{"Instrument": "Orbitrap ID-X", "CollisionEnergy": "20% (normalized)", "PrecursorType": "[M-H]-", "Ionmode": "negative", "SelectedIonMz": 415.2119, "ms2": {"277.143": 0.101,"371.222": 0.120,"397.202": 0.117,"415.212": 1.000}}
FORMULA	C24H32O6
CLASS	Lipids and lipid-like molecules / Steroids and steroid derivatives
NP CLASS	Terpenoids; Steroids; Bufadienolides
SMILES	CC12CCC(O)CC1CCC1C2C(=O)C(O)C2(C)C(c3ccc(=O)oc3)CCC12O
